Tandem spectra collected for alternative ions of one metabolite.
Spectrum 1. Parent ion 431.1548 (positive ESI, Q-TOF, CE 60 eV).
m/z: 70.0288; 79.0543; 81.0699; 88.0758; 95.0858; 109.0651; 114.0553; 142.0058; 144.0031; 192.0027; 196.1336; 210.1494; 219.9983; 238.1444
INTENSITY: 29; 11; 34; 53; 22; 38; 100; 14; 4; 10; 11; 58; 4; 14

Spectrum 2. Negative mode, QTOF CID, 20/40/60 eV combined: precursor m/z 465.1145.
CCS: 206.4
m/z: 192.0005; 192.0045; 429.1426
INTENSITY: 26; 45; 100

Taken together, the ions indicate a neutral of 430.1475 from 431.1548 as [M+H]+, 430.1451 from 465.1145 as [M+Cl]-.
{"formula": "C20H25ClF2N2O4", "fragments": "from the [M+H]+ precursor, 210.1494 C12H20NO2+, 114.0553 C5H8NO2+, 109.0651 C7H9O+, 88.0758 C4H10NO+, 81.0699 C6H9+", "smiles": "O=C(CC1(CC(=O)N2CCOCC2)CCCC1)Nc1ccc(OC(F)F)c(Cl)c1"}
